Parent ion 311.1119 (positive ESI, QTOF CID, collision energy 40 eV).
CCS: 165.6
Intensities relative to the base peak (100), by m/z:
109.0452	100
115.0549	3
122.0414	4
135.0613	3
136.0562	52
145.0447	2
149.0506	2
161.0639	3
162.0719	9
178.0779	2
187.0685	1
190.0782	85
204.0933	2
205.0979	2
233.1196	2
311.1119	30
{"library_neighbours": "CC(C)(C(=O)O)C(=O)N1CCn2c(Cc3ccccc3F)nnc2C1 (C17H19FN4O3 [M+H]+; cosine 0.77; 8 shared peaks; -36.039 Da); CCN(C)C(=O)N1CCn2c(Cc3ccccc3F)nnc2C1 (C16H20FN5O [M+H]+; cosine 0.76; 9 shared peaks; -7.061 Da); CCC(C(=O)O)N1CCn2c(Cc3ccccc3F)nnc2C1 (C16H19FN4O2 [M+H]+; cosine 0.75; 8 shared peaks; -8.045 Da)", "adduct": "[M+H]+", "candidate_formulas": "C14H13F3N4O (+1.5 ppm), C15H18O7 (-2.0 ppm), C12H10N10O (+2.3 ppm), C11H17F3N4OS (-9.3 ppm); 48 CHNOPSFCl formulas within 10 ppm", "formula": "C14H13F3N4O", "fragments": "122.0414 C4H6F2NO+; 109.0452 C7H6F+", "diagnostic_ions": "109.0452 = fluorobenzyl", "smiles": "O=C(C(F)F)N1CCn2c(Cc3ccccc3F)nnc2C1"}
